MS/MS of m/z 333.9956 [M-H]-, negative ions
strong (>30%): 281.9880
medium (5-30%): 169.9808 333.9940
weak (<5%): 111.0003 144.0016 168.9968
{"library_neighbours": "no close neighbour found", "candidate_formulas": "C15H8Cl2FN3O (+0.1 ppm), C12H5N3O9 (+0.9 ppm), C8H9F4N3O3S2 (+2.2 ppm), C13H3F6NO3 (+3.5 ppm); 47 CHNOPSFCl formulas within 5 ppm", "formula": "C15H8Cl2FN3O", "class": "Benzenoids > Benzene and substituted derivatives > Phenylhydrazines", "smiles": "N#CC(=NNc1ccc(F)c(Cl)c1)C(=O)c1ccc(Cl)cc1", "name": "SC99", "instrument": "Orbitrap ID-X", "collision_energy": "NCE 30%"}
